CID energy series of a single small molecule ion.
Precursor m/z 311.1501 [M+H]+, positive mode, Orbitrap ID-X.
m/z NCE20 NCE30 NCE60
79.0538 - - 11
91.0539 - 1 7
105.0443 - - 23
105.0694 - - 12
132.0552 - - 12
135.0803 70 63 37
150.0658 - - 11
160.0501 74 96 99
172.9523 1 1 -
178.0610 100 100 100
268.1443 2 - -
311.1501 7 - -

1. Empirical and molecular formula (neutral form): C17H18N4O2
2. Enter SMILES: Cc1ccn2ncc(C(=O)NCc3cc(C)cc(OC)c3)c2n1
